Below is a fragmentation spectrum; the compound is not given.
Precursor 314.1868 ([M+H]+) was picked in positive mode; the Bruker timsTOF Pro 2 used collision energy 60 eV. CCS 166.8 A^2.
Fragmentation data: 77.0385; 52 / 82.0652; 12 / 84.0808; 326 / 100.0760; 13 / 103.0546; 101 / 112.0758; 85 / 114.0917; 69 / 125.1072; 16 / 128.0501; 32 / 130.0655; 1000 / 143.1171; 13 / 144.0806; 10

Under [M+H]+, neutral M equals 314.1868 - 1.0073 = 313.1795 Da.
Searched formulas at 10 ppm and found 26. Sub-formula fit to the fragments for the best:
C18H23N3O2 +1.6 ppm, 98%
C8H21F2N9O2 +2.9 ppm, 88%
C11H20FN9O +6.5 ppm, 97%
Tie-break: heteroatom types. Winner C18H23N3O2 (+1.6 ppm, RDBE 9); runner-up C11H20FN9O needs more element kinds.
Fragments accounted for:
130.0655 C9H8N+, loss of C9H16N2O2; indolylmethyl (quinolinium)
128.0501 C9H6N+, loss of C9H18N2O2
114.0917 C6H12NO+, loss of C12H12N2O
112.0758 C6H10NO+, loss of C12H14N2O
84.0808 C5H10N+, loss of C13H14N2O2; tetrahydropyridinium (piperidine type)
77.0385 C6H5+, loss of C12H19N3O2; phenyl
Our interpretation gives 1-[3-(1H-indol-3-yl)propanoyl]-N-methylpiperidine-3-carboxamide (C18H23N3O2): CNC(=O)C1CCCN(C(=O)CCc2c[nH]c3ccccc23)C1
